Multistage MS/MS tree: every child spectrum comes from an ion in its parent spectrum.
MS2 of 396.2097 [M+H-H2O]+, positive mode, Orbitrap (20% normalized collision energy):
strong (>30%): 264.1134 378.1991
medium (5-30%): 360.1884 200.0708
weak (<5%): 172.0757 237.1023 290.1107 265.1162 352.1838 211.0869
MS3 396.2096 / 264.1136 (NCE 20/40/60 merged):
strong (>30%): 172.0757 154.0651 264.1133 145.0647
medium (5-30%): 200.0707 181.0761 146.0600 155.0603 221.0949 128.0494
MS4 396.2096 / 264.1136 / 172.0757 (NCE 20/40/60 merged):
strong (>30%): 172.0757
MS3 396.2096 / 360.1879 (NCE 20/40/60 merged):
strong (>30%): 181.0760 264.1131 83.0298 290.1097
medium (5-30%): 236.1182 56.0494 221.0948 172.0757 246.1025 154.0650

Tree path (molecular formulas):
C21H27BN3O4+, minus C5H13BO3 gives C16H14N3O+
C21H27BN3O4+, minus H4O2 gives C21H23BN3O2+
- Molecular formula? C21H28BN3O5
- Molecule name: Delanzomib
- Please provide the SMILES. CC(C)CC(NC(=O)C(NC(=O)c1cccc(-c2ccccc2)n1)C(C)O)B(O)O
